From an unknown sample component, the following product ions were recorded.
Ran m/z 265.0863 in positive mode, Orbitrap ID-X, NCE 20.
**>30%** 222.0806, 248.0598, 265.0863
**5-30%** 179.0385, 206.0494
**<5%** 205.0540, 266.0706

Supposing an [M+H]+ ion, M works out to 265.0863 - 1.0073 = 264.0790 Da.
Elemental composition C10H12N6OS (-1.2 ppm, RDBE 8), picked from 15 formulas within 5 ppm.
The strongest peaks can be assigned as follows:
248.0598 C10H10N5OS+, loss of ammonia (H3N)
222.0806 C9H12N5S+, loss of isocyanic acid (CHNO)
206.0494 C8H8N5S+, loss of C2H5NO
179.0385 C7H7N4S+, loss of C3H6N2O
Putative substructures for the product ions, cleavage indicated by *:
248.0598 *C(=O)N1CCN(c2ncnc3scnc23)CC1
222.0806 *N1CCN(c2ncnc3scnc23)CC1
Spectrum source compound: NC(=O)N1CCN(c2ncnc3scnc23)CC1, C10H12N6OS.
